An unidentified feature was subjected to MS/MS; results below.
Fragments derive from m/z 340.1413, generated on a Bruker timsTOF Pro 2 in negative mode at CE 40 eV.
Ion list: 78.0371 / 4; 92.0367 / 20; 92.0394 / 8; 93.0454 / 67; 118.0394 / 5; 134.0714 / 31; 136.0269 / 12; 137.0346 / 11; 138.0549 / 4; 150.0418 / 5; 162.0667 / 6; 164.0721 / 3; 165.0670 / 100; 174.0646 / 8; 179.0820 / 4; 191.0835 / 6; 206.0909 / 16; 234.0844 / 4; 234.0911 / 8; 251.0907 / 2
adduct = [M-H]-
formula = C17H19N5O3
smiles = CCOC(=O)c1ccc(N2CC(NC(=O)Nc3cccnc3)C2)nc1
name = ethyl 6-(3-{[(pyridin-3-yl)carbamoyl]amino}azetidin-1-yl)pyridine-3-carboxylate
